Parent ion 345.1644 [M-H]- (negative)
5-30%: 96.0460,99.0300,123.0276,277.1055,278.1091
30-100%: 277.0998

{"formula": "C19H26N2O2S", "smiles": "Cc1ccc(SC2CCCC2)c(C(=O)NC2CCC(=O)N(C)C2)c1", "instrument": "Bruker timsTOF Pro 2", "collision_energy": "40 eV", "ccs": "190.2"}
